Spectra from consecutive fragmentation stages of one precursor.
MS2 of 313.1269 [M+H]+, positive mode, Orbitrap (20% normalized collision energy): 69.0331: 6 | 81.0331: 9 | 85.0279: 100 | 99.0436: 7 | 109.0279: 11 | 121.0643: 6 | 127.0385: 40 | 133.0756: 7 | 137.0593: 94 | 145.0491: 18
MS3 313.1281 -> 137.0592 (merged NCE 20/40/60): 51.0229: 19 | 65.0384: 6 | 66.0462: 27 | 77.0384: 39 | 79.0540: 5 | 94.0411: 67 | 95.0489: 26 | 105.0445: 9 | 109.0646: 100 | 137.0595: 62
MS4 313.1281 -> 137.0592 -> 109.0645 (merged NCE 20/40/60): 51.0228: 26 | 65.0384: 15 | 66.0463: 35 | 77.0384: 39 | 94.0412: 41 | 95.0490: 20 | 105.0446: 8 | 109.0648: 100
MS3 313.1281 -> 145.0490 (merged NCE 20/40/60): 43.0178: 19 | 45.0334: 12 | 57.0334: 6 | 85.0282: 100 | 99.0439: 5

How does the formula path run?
C15H21O7+ -(C7H12O5)-> C8H9O2+ -(CO)-> C7H9O+
C15H21O7+ -(C9H12O3)-> C6H9O4+
1. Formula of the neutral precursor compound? C15H20O7
2. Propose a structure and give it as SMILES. COc1ccc(C2OCC3OC(OC)C(O)C(O)C3O2)cc1
